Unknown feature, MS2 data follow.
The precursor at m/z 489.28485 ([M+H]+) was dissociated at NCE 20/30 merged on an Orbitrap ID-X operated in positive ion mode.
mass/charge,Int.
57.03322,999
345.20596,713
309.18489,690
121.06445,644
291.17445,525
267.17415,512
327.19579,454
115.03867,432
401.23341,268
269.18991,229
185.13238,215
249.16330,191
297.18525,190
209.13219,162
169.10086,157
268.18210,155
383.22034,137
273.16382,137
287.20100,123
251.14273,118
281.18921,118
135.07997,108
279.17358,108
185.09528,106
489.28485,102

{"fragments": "345.20596 C21H29O4+; 309.18489 C21H25O2+; 57.03322 C3H5O+", "formula": "C28H40O7", "class": "Pregnane steroids", "name": "Hydrocortisone buteprate", "smiles": "CCCC(=O)OC1(C(=O)COC(=O)CC)CCC2C3CCC4=CC(=O)CCC4(C)C3C(O)CC21C"}
